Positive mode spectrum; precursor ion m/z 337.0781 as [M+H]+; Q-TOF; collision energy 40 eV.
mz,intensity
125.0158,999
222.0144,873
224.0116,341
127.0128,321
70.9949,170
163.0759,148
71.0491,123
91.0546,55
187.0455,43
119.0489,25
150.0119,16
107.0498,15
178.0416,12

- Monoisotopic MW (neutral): 336.0699
- Molecular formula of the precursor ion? C16H18ClN2O2S+
- Fragment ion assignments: 222.0144 C11H9ClNS+; 187.0455 C11H9NS+; 125.0158 C7H6Cl+; 91.0546 C7H7+; 71.0491 C4H7O+
- Annotation, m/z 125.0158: C7H6Cl+
- What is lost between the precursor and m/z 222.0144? C5H9NO2
- Substructure-indicative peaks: 125.0158 = chlorobenzyl, 91.0546 = benzyl/tropylium
- Empirical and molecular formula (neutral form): C16H17ClN2O2S
- Total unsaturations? 9
- Functional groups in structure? amide; benzene ring; thiazole; aryl chloride
- Any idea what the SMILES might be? O=C(NCc1csc(Cc2ccc(Cl)cc2)n1)C1CCCO1
- Name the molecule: (2R)-N-({2-[(4-chlorophenyl)methyl]-1,3-thiazol-4-yl}methyl)oxolane-2-carboxamide
